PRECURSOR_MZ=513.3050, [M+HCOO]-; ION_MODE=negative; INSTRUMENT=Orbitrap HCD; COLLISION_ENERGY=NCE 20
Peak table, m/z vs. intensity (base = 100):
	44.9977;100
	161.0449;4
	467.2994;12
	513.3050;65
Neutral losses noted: CH2O2 (formic acid from the adduct) to 467.2994. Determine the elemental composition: C26H44O7. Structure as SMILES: CC1(O)CC23CCC4C(C)(C)C(OC5OC(CO)C(O)C(O)C5O)CCC4(C)C2CCC1C3. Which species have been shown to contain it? Smallanthus macvaughii.
